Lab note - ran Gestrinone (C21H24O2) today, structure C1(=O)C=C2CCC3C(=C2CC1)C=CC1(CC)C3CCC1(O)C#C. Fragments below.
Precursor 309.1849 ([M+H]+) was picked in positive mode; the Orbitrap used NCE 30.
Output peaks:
data = [(133.0646,0.08),(135.0803,0.09),(159.0802,0.14),(181.1008,0.09),(183.1165,0.08),(185.0958,0.07),(197.0958,0.09),(199.1115,0.16),(228.1504,0.24),(237.1269,0.12),(239.1425,0.20),(241.1583,0.63),(262.1346,0.24),(263.1423,0.12),(291.1739,0.35),(309.1844,1.00)]
